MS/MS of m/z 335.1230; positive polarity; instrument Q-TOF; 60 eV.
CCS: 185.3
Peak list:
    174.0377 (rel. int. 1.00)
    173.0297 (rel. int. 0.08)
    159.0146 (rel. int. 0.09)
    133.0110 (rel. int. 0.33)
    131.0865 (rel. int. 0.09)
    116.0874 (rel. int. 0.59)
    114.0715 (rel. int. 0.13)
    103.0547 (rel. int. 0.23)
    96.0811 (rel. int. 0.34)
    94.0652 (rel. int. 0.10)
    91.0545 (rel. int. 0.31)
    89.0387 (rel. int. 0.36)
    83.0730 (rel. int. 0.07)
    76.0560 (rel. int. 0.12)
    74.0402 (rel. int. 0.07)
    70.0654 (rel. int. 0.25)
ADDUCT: [M+H]+
FORMULA: C17H19FN2O2S
SMILES: Cc1nc(-c2cccc(C(=O)OC3CCN(CCF)C3)c2)cs1
NAME: 1-(2-fluoroethyl)pyrrolidin-3-yl 3-(2-methyl-1,3-thiazol-4-yl)benzoate
